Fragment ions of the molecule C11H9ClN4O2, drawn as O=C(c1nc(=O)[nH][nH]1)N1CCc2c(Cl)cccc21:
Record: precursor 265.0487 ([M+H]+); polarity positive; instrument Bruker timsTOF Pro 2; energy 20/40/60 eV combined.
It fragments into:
Strong (> 30 %):
112.014; 265.049
Medium (5–30 %):
69.008; 84.019; 117.057; 152.026; 153.033; 154.042; 180.022
Weak (≤ 5 %):
118.065
CCS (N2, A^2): 153.3
